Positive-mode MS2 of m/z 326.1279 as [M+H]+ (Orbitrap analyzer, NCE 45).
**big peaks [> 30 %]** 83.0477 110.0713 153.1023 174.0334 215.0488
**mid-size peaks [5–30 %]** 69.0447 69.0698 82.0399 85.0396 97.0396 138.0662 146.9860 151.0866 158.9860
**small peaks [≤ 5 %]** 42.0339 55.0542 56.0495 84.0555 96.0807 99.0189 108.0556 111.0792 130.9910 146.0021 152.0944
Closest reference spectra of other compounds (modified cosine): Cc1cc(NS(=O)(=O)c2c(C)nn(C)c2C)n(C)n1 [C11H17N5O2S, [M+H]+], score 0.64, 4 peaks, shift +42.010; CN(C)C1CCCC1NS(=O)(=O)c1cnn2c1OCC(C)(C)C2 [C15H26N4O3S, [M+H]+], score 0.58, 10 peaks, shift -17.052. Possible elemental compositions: C13H19N5O3S (-0.7 ppm), C8H19F4N5O2S (+3.3 ppm), C12H23NO7S (+3.4 ppm); 21 CHNOPSFCl formulas within 5 ppm. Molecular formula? C13H19N5O3S. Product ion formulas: 174.0334 C5H8N3O2S+, 153.1023 C8H13N2O+, 83.0477 C3H5N3+. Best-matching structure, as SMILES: CCn1nccc1NS(=O)(=O)c1cnn2c1OCC(C)(C)C2.
